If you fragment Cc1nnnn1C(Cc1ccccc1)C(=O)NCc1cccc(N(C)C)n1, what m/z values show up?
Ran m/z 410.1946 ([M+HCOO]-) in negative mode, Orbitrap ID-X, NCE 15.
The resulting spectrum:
44.998  9
83.036  100
364.189  12
